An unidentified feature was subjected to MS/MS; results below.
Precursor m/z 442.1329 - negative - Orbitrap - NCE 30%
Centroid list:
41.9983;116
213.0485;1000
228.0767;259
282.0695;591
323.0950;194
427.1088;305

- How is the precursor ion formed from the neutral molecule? [M-H]-
- Which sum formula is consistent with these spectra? C24H21N5O2S
- Output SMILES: Cc1nn(-c2ccccc2)c2sc(C(=O)Nc3c(C)n(C)n(-c4ccccc4)c3=O)cc12
